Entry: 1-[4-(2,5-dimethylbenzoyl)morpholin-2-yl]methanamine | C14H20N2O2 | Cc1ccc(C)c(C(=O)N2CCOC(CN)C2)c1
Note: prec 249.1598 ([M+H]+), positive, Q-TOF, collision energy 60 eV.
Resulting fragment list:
major (30-100%): 77.039 79.055 103.055 105.071 | moderate (5-30%): 133.066
